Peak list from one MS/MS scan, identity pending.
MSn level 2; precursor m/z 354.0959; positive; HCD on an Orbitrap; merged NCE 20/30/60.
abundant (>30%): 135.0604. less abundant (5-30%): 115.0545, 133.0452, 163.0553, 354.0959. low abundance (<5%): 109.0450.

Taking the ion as [M+H-H2O]+, the neutral mass is 354.0959 + 17.0033 = 371.0992 Da.
58 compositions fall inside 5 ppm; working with C20H18FNO3S (+0.1 ppm; RDBE 12).
Major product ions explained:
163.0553 C10H8FO+, loss of C10H9NOS
135.0604 C9H8F+, loss of C11H9NO2S
133.0452 C9H6F+, loss of C11H11NO2S
115.0545 C9H7+, loss of C11H10FNO2S
109.0450 C7H6F+, loss of C13H11NO2S; fluorobenzyl
Annotated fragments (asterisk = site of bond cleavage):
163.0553 *C(=O)C1(c2ccc(F)cc2)CC1
135.0604 *C1(c2ccc(F)cc2)CC1
133.0452 *C1(c2ccc(F)cc2)CC1
115.0545 *c1ccc(C2(*)CC2)cc1
ID: O=C(NCC(O)c1ccc(-c2ccco2)s1)C1(c2ccc(F)cc2)CC1  FORMULA: C20H18FNO3S
